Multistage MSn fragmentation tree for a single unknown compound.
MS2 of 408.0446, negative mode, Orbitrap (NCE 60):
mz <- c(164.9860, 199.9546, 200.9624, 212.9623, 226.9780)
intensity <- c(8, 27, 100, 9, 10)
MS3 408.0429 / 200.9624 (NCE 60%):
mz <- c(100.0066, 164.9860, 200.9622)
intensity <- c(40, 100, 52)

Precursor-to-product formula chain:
C19H17Cl3N3O-, minus C12H14ClN gives C7H3Cl2N2O-
So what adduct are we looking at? [M-H]-
What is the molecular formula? C19H18Cl3N3O
Candidate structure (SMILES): O=c1[nH]c2cc(Cl)c(Cl)cc2n1C1CCN(Cc2ccc(Cl)cc2)CC1
